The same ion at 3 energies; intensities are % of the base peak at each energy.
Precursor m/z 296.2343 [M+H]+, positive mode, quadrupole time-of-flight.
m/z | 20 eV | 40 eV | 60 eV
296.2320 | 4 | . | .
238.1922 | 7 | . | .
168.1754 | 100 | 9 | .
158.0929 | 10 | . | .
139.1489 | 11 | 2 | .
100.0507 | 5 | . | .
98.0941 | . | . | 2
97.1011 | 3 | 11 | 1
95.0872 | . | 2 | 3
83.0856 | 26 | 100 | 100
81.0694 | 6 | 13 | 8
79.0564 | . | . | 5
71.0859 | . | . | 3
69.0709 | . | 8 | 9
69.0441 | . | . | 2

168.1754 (C11H22N+) rules the low-energy spectrum, and 83.0856 (C6H11+) rules the high-energy one.
Which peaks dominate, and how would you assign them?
168.1754 C11H22N+; 158.0929 C6H12N3O2+; 139.1489 C10H19+; 97.1011 C7H13+; 83.0856 C6H11+; 81.0694 C6H9+
Anyone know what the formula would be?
C16H29N3O2
Record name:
2-tert-butyl-N-{[3-(1-methoxyethyl)-1,2,4-oxadiazol-5-yl]methyl}cyclohexan-1-amine
Deduced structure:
COC(C)c1noc(CNC2CCCCC2C(C)(C)C)n1
